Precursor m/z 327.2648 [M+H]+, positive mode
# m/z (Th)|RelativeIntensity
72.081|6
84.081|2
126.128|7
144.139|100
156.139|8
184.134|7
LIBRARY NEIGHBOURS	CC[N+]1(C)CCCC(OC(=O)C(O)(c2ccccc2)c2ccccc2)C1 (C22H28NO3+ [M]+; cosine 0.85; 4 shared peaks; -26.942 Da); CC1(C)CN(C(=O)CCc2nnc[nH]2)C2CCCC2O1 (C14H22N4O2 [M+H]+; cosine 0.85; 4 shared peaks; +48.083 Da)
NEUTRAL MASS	326.2569
FORMULA	C18H34N2O3
FRAGMENTS	184.134 C10H18NO2+; 156.139 C9H18NO+; 144.139 C8H18NO+; 126.128 C8H16N+; 72.081 C4H10N+
GROUPS	amide; alcohol; piperidine
SMILES	CCC1(CO)CCN(C(=O)C(NC(=O)CC(C)C)C(C)C)CC1
NAME	N-{1-[4-ethyl-4-(hydroxymethyl)piperidin-1-yl]-3-methyl-1-oxobutan-2-yl}-3-methylbutanamide
INSTRUMENT	Bruker timsTOF Pro 2
COLLISION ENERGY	20/40/60 eV combined
CCS	182.9
